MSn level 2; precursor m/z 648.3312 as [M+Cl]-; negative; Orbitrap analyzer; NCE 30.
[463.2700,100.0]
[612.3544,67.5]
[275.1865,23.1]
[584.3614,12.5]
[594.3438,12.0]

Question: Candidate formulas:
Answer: C23H49ClF5N9O2 (0.0 ppm), C36H47N5O4 (-1.6 ppm), C28H54ClF6N3S (-2.1 ppm), C33H57Cl2N3OS (+3.0 ppm), C22H52F4N9O2PS (-3.3 ppm); 125 CHNOPSFCl formulas within 5 ppm
Question: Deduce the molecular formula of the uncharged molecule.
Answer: C36H47N5O4
Question: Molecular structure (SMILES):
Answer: CC(C)(C)NC(=O)C1CN(Cc2cccnc2)CCN1CC(O)CC(Cc1ccccc1)C(=O)NC1c2ccccc2CC1O
Question: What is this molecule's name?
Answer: indinavir
